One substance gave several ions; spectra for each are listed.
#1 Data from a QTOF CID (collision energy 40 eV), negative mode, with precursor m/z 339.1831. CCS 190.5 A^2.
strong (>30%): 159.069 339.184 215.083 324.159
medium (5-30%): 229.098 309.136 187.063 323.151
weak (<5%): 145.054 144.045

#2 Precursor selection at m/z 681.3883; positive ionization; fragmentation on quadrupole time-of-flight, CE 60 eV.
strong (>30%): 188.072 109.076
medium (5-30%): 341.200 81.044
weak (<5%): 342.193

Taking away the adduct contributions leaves 340.1904 from 339.1831 as [M-H]-, 340.1905 from 681.3883 as [2M+H]+.
Q: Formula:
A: C19H24N4O2
Q: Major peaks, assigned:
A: from the [M-H]- precursor, 324.159 C18H20N4O2-, 323.151 C18H19N4O2-, 309.136 C17H17N4O2-, 229.098 C13H13N2O2-, 215.083 C12H11N2O2-
Q: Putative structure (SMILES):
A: CCN(Cc1cnn(CC)c1)C(=O)c1ccc2c(c1)C(C)(C)C(=O)N2
